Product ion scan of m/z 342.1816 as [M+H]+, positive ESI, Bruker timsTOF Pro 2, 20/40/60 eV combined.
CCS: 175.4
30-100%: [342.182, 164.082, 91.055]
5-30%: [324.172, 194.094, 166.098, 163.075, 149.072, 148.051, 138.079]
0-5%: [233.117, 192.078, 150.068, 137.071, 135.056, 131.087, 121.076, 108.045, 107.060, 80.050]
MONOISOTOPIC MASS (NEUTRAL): 341.1739
Determine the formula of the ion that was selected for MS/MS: C19H24N3O3+
Formula: C19H23N3O3
Hydrogen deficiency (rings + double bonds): 10
SMILES: Cn1nc2c(cc1=O)CN(C(=O)C(C)(O)CCc1ccccc1)CC2
